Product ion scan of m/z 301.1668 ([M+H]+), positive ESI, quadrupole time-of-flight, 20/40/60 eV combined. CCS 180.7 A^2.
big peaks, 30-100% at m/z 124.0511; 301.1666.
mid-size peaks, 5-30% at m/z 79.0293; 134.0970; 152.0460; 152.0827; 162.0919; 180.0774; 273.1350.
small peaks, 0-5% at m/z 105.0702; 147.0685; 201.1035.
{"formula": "C16H20N4O2", "groups": "amide; aniline nitrogen; benzene ring; pyrimidine", "smiles": "CCOc1cc(NCC(=O)Nc2c(C)cccc2C)ncn1"}
